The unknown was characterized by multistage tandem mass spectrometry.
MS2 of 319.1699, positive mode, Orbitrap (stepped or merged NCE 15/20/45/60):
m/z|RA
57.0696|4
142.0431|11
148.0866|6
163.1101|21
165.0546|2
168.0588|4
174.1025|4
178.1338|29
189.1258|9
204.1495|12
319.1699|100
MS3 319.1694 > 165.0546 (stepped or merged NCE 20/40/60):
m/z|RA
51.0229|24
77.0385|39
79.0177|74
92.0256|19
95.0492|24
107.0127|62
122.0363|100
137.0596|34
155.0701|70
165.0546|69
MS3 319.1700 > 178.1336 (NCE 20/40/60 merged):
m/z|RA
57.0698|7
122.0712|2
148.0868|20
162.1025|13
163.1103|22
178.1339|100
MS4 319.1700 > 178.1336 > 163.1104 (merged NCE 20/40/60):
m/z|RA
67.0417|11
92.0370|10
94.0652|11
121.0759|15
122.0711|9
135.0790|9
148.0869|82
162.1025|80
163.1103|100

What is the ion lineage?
C15H23N6S+ -(C5H7N3S)-> C10H16N3+ -(CH3)-> C9H13N3+
Ion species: [M+H]+
What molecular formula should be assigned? C15H22N6S
Tentative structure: c1(C)nnc(N2CCN(c3ccc(C(C)(C)C)nn3)CC2)s1
